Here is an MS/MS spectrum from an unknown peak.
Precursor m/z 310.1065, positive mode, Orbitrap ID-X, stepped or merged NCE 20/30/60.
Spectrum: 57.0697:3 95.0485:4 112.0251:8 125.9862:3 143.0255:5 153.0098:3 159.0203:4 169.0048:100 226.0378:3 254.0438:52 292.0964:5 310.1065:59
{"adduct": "[M+H]+", "formula": "C13H16ClN5O2", "smiles": "CCCCn1nnc(NC(=O)c2ccc(OC)c(Cl)c2)n1"}
